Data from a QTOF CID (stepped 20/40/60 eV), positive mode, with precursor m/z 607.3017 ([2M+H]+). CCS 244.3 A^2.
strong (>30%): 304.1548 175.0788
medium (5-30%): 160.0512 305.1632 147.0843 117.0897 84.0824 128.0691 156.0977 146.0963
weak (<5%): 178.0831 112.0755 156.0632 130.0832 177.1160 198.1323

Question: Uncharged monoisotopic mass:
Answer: 303.1471
Question: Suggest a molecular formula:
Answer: C17H21NO4
Question: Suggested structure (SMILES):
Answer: COc1cccc(C2CC2C(=O)N2CCC(C)(C(=O)O)C2)c1
